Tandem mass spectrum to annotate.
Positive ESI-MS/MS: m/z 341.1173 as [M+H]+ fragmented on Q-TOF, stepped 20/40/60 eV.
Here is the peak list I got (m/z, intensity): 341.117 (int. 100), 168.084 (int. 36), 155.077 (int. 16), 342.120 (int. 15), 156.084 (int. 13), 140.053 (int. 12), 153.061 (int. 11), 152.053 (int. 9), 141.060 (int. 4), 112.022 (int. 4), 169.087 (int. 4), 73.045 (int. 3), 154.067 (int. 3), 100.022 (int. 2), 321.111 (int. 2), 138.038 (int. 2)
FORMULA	C13H22F2N2O2S2
SMILES	CC(F)(F)CCS(=O)(=O)NCCc1nc(C(C)(C)C)cs1
NAME	N-[2-(4-tert-butyl-1,3-thiazol-2-yl)ethyl]-3,3-difluorobutane-1-sulfonamide
